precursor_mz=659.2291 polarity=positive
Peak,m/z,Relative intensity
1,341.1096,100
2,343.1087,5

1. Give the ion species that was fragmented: [2M+Na]+
2. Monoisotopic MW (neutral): 318.1202
3. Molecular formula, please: C17H19FN2OS
4. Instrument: Bruker timsTOF Pro 2
5. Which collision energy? 40 eV
6. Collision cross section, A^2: 241.3
